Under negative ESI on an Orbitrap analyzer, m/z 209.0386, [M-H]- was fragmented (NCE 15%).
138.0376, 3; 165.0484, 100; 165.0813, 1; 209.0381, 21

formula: C9H10N2O2S
neutral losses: CO2 (carbon dioxide) to 165.0484
smiles: c1(C(=O)O)c(CC)nc2sc(C)cn12
name: 6-Ethyl-2-methylimidazo[2,1-b]thiazole-5-carboxylic acid
